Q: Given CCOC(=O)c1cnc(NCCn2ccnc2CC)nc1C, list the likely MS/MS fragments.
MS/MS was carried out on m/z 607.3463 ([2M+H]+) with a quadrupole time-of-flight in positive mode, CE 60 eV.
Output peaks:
304.1785 10 C15H22N5O2+
208.1093 100 C10H14N3O2+
180.0774 80 C8H10N3O2+
162.0659 9 C8H8N3O+
97.0750 15 C5H9N2+
